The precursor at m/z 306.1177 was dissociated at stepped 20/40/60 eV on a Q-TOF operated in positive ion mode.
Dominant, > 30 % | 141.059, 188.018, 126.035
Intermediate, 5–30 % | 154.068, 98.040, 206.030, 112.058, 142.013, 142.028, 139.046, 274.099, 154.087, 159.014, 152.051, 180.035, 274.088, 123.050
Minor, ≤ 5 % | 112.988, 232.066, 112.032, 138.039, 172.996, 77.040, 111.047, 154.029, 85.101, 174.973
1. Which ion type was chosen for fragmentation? [M+H]+
2. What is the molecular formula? C13H20FNO4S
3. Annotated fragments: 274.088 C12H17FNO3S+, 126.035 C6H5FNO+, 98.040 C5H5FN+
4. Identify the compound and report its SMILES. COc1cc(F)ccc1NS(=O)(=O)CC(OC)C(C)C
